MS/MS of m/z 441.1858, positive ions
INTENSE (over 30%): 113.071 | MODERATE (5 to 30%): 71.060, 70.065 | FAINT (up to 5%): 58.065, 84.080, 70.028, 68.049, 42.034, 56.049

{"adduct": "[M+H]+", "formula": "C24H26ClFN4O", "fragments": "113.071 C5H9N2O+; 71.060 C3H7N2+; 70.065 C4H8N+", "diagnostic_ions": "84.080 = tetrahydropyridinium (piperidine type)", "name": "Sertindole", "smiles": "O=C1NCCN1CCN1CCC(c2cn(-c3ccc(F)cc3)c3ccc(Cl)cc23)CC1", "instrument": "Orbitrap ID-X", "collision_energy": "60% (normalized)"}
